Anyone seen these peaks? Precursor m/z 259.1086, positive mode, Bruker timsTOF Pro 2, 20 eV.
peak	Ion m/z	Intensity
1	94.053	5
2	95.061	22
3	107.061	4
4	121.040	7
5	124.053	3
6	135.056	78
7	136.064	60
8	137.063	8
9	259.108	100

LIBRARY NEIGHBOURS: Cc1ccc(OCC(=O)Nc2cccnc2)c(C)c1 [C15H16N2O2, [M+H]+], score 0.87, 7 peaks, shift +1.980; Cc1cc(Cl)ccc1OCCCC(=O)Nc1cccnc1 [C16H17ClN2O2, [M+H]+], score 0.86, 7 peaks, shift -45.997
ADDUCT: [M+H]+
FORMULA: C14H14N2O3
PRECURSOR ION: C14H15N2O3+
FRAGMENTS: 136.064 C7H8N2O+, 135.056 C7H7N2O+, 121.040 C6H5N2O+, 95.061 C5H7N2+, 94.053 C5H6N2+
SMILES: COc1ccc(OCC(=O)Nc2cccnc2)cc1
